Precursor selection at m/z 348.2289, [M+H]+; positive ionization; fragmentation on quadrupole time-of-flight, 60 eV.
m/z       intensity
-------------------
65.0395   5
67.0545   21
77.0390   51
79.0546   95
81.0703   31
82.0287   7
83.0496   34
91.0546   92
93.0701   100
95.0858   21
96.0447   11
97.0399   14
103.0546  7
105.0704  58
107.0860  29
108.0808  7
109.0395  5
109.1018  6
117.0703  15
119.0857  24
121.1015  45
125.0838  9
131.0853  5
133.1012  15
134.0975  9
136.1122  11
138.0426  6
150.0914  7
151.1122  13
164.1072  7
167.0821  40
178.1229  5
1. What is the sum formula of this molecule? C19H29N3O3
2. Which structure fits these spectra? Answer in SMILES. CCCc1ncc(CNC(=O)N2CC3(CCOCC3)C3CCCC32)o1
